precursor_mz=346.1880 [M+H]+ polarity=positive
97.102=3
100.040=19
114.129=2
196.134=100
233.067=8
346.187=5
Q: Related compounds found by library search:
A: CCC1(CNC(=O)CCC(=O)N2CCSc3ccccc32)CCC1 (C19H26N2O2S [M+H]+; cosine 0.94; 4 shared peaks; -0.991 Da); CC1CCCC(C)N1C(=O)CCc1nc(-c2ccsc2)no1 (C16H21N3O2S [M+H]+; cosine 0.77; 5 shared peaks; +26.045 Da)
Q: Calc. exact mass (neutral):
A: 345.1801
Q: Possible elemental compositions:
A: C17H23N5O3 (+1.8 ppm), C14H27ClF3N3O (+3.6 ppm), C10H28FN7OS2 (+7.7 ppm); 37 CHNOPSFCl formulas within 10 ppm
Q: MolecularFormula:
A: C17H23N5O3
Q: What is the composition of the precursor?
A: C17H24N5O3+
Q: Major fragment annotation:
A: 233.067 C10H9N4O3+, 196.134 C11H18NO2+, 100.040 C4H6NO2+
Q: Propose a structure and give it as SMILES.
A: C(=O)(CCC(=O)NC1CCCCCC1)Nc1ccc2[nH]c(=O)[nH]c2n1
Q: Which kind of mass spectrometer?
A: Bruker timsTOF Pro 2
Q: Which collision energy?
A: 20 eV
Q: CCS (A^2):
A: 194.5
